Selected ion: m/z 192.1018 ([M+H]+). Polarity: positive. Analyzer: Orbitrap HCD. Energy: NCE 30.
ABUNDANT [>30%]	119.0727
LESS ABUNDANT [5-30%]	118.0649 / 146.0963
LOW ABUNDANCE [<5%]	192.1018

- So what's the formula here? C11H13NO2
- Which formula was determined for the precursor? C11H14NO2+
- Losses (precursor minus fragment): CH2O2 (formic acid (or H2O + CO)) to 146.0963
- Inferred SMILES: c1cccc2c1CCN2C(C)C(=O)O
